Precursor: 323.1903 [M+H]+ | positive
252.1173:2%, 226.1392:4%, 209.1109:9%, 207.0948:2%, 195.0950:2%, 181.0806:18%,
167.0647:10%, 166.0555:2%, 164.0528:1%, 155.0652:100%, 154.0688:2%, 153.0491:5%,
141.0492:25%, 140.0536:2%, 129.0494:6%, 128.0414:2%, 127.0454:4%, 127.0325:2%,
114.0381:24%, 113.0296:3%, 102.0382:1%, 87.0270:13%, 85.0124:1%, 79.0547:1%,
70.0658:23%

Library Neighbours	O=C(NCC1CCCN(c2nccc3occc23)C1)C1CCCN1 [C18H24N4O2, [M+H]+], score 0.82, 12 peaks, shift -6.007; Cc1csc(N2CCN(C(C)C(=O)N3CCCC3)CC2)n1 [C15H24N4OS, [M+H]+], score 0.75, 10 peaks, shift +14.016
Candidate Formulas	C16H26N4OS (+0.9 ppm), C14H28FN2O3P (+2.7 ppm), C16H23FN4O2 (+7.8 ppm), C18H24F2N2O (-8.2 ppm); 22 CHNOPSFCl formulas within 10 ppm
Formula	C16H26N4OS
Fragments	209.1109 C11H17N2S+; 181.0806 C9H13N2S+; 167.0647 C8H11N2S+; 155.0652 C7H11N2S+; 141.0492 C6H9N2S+; 129.0494 C5H9N2S+; 114.0381 C5H8NS+; 70.0658 C4H8N+
Diagnostic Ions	70.0658 = pyrrolinium (proline/pyrrolidine immonium)
Name	N-{[1-(4,5-dimethyl-1,3-thiazol-2-yl)piperidin-3-yl]methyl}pyrrolidine-2-carboxamide
Smiles	Cc1nc(N2CCCC(CNC(=O)C3CCCN3)C2)sc1C
Instrument	Bruker timsTOF Pro 2
Collision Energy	60 eV
Ccs	176.2
